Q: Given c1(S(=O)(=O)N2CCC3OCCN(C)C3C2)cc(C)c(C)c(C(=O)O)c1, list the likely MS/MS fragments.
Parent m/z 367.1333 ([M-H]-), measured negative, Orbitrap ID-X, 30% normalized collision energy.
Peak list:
169.0320 2
219.0800 100
323.1428 17
367.1325 5
